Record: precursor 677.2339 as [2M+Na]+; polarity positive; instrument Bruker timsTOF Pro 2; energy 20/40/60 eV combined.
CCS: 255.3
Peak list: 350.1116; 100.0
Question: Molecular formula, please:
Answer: C17H17N3O4
